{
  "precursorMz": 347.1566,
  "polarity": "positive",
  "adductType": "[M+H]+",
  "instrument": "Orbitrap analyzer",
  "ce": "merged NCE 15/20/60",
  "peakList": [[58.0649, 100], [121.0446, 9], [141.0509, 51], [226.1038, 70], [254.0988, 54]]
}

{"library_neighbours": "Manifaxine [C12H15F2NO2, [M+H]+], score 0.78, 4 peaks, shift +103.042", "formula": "C19H20F2N2O2", "fragments": "254.0988 C13H14F2NO2+, 226.1038 C12H14F2NO+, 58.0649 C3H8N+", "groups": "amide, benzene ring, aryl fluoride", "smiles": "C(=O)(NC(C)(C)C(=O)Nc1ccccc1)C(C)c1c(F)cccc1F"}
